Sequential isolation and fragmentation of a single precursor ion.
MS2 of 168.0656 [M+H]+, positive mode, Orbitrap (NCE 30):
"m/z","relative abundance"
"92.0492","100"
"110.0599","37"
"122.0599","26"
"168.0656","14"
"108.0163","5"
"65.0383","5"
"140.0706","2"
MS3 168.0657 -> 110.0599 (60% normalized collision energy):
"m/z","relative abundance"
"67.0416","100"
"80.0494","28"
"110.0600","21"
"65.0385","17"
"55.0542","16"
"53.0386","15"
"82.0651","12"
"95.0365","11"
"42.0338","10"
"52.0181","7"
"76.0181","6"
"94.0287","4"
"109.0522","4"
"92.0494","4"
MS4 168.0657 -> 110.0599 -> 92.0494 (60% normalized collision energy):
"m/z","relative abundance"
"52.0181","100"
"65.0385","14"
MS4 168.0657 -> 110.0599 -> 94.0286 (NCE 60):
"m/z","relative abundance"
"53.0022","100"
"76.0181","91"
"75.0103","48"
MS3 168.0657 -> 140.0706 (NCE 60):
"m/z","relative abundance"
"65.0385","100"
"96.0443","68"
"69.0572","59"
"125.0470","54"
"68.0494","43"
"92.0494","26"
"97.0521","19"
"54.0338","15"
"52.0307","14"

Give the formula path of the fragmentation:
C8H10NO3+ -(C2H2O2)-> C6H8NO+ -(H2O)-> C6H6N+
C8H10NO3+ -(C2H2O2)-> C6H8NO+ -(CH4)-> C5H4NO+
C8H10NO3+ -(CO)-> C7H10NO2+
1. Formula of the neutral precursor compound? C8H9NO3
2. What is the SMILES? COc1cc(C)cnc1C(=O)O
